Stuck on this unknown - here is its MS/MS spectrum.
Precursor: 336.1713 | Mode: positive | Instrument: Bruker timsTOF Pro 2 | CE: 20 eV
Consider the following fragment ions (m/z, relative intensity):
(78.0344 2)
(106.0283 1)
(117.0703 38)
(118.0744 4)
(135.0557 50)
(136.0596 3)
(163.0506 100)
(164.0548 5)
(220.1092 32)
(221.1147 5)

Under [M+H]+, neutral M equals 336.1713 - 1.0073 = 335.1640 Da.
Elemental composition C20H21N3O2 (+1.9 ppm, RDBE 12), picked from 36 formulas within 10 ppm.
How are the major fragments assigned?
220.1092 C11H14N3O2+, loss of C9H8
163.0506 C8H7N2O2+, loss of C12H15N
135.0557 C7H7N2O+, loss of C13H15NO
117.0703 C9H9+, loss of C11H13N3O2
Pretty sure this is O=C(NCC(=O)N(C1CC1)C1CCc2ccccc21)c1ccccn1 - formula checks out as C20H21N3O2.
